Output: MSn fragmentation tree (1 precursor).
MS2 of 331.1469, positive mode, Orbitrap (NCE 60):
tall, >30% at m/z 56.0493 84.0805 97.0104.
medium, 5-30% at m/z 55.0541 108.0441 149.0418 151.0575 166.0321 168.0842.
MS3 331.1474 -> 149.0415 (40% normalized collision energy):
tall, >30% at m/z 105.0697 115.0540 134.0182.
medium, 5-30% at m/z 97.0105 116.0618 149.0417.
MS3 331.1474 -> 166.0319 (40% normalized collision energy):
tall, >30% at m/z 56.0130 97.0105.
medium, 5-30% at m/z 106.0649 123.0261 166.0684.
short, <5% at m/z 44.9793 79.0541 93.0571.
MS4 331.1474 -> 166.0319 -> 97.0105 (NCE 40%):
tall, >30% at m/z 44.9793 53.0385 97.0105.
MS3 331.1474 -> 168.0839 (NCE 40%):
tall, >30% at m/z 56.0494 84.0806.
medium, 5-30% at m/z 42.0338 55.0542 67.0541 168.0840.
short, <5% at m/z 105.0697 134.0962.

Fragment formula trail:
C18H23N2O2S+ -(C9H14N2O2)-> C9H9S+
C18H23N2O2S+ -(C10H15NO)-> C8H8NOS+ -(C3H3NO)-> C5H5S+
C18H23N2O2S+ -(C9H9NO2)-> C9H14NS+
1. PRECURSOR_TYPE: [M+H]+
2. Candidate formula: C18H22N2O2S
3. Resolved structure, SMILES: CCOc1ccc(NC(=O)N2CCC(c3cccs3)CC2)cc1
4. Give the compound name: N-(4-ethoxyphenyl)-4-(thiophen-2-yl)piperidine-1-carboxamide
